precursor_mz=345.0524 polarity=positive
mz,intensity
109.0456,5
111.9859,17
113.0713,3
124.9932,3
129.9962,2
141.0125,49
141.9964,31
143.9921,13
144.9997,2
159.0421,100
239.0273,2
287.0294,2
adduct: [M+H]+
neutral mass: 344.0442
formula: C14H11F3N2O3S
smiles: O=C(Cc1ccccc1C(F)(F)F)NCc1nc(C(=O)O)cs1
instrument: Bruker timsTOF Pro 2
collision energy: 40 eV
ccs: 169.4
